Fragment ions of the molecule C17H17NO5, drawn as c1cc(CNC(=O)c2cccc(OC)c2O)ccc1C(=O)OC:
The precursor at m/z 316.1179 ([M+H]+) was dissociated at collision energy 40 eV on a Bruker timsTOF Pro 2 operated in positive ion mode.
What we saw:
121.065 1.00,
149.060 0.74,
151.040 0.43,
91.054 0.05,
77.039 0.05,
136.016 0.04,
118.042 0.04,
108.021 0.03,
93.033 0.02,
90.047 0.02
